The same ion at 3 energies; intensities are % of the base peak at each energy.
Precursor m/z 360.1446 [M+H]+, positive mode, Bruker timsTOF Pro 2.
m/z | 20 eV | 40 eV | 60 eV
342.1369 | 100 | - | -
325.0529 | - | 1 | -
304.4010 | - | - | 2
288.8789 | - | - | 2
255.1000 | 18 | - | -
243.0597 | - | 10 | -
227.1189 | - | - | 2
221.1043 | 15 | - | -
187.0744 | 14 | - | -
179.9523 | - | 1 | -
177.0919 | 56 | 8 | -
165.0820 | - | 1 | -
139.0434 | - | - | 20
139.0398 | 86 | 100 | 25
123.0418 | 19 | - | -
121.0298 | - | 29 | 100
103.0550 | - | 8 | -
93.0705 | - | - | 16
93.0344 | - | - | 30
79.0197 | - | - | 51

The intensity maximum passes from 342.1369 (C19H20NO5+) at low energy to 121.0298 (C7H5O2+) at high energy.
{"fragments": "342.1369 C19H20NO5+, 187.0744 C12H11O2+, 177.0919 C11H13O2+, 139.0398 C7H7O3+, 121.0298 C7H5O2+, 93.0705 C7H9+, 93.0344 C6H5O+, 79.0197 C5H3O+", "formula": "C19H21NO6", "smiles": "C(NC(=O)C1COc2c(cccc2OCC)C1)c1cc(C(=O)O)c(C)o1"}
